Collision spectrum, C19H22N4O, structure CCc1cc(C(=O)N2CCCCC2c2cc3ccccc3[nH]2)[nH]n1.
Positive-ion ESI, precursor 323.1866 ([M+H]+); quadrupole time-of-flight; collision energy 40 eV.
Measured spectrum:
184.1125, 236 "C13H14N+"
182.0970, 31 "C13H12N+"
169.0892, 46 "C12H11N+"
156.0812, 45 "C11H10N+"
143.0734, 26 "C10H9N+"
130.0658, 49 "C9H8N+"
123.0559, 999 "C6H7N2O+"
84.0814, 81 "C5H10N+"
